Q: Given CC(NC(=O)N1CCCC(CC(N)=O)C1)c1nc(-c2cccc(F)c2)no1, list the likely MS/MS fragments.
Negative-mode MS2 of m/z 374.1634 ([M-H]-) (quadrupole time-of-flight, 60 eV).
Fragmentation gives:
picco 141.103 int. 1.00, picco 111.020 int. 0.25, picco 111.025 int. 0.11, picco 111.028 int. 0.05, picco 189.045 int. 0.04, picco 218.098 int. 0.04, picco 139.086 int. 0.04
Collision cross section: 193.2
